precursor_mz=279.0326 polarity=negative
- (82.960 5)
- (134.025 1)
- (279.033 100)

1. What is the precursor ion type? [M-H]-
2. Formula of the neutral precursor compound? C16H9ClN2O
3. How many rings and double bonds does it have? 13
4. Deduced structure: Oc1c(Cl)c2nc3ccccc3nc2c2ccccc12
5. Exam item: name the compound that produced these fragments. 6-chlorobenzo[a]phenazin-5-ol
6. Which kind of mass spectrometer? Orbitrap ID-X
7. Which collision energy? stepped or merged NCE 20/60
